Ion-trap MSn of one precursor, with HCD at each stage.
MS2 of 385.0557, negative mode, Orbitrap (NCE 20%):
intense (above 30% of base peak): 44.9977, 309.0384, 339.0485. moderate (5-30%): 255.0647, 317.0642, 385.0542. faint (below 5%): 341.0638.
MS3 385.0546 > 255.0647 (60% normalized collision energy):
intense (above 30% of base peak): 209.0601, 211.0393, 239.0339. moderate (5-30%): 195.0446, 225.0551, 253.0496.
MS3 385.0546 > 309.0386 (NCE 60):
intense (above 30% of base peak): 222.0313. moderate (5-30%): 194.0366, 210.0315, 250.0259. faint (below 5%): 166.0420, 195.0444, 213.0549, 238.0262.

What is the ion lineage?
C19H13O9- -(C4H2O5)-> C15H11O4-
C19H13O9- -(C2H4O3)-> C17H9O6-
{"adduct": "[M+HCOO]-", "formula": "C18H12O7", "smiles": "COc1c2c(cc3oc4cccc(O)c4c(=O)c13)OC1OC=CC21O", "name": "Austocystin I"}
